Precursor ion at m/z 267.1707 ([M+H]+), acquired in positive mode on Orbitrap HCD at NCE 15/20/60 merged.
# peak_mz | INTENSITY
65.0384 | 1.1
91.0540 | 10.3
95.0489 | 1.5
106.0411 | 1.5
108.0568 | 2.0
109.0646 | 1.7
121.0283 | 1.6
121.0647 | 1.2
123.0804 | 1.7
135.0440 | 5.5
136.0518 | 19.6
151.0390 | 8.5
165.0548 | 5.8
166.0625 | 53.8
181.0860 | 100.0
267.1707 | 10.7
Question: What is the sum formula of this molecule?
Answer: C14H22N2O3
Question: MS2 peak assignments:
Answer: 181.0860 C10H13O3+, 166.0625 C9H10O3+, 165.0548 C9H9O3+, 151.0390 C8H7O3+, 136.0518 C8H8O2+, 135.0440 C8H7O2+, 91.0540 C7H7+
Question: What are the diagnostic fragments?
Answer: 91.0540 = benzyl/tropylium
Question: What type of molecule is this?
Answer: Benzenoids > Benzene and substituted derivatives > Phenylmethylamines
Question: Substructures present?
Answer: methoxy, secondary amine, tertiary amine, benzene ring, piperazine
Question: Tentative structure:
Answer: c1cc(CN2CCNCC2)c(OC)c(OC)c1OC
Question: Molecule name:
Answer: Trimetazidine
